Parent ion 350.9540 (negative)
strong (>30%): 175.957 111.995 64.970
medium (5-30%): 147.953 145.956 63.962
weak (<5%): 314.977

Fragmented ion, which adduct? [M+Cl]-. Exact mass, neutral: 315.9840. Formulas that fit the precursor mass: C12H7Cl2F5 (+0.3 ppm), C15H5FO5S (+1.3 ppm), C15H3ClF2N2O2 (-1.6 ppm), C12H10Cl2N2O2S (+1.9 ppm); 43 CHNOPSFCl formulas within 5 ppm. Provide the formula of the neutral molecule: C12H10Cl2N2O2S. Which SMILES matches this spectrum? O=S(=O)(NCc1ccc(Cl)cc1)c1ccc(Cl)nc1. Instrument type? Orbitrap ID-X. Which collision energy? NCE 60.
